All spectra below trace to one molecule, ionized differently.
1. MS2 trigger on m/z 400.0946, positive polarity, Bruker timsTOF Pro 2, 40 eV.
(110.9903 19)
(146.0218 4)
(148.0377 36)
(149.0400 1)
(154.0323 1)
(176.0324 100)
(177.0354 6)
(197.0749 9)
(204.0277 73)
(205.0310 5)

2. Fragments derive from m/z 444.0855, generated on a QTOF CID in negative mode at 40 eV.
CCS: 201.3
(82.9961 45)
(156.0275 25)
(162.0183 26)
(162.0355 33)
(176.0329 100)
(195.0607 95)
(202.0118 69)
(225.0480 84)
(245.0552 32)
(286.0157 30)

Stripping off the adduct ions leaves 399.0873 from 400.0946 as [M+H]+; 399.0873 from 444.0855 as [M+HCOO]-.
formula	C17H16F3N3O3S
fragments	from the [M+HCOO]- precursor, 225.0480 C10H7F2N2O2-, 202.0118 C8H3F3NO2-, 176.0329 C7H5F3NO-, 82.9961 C4H3S-
smiles	O=C(Cn1cc(C(F)(F)F)ccc1=O)N1CCN(C(=O)c2cccs2)CC1
name	1-{2-oxo-2-[4-(thiophene-2-carbonyl)piperazin-1-yl]ethyl}-5-(trifluoromethyl)-1,2-dihydropyridin-2-one
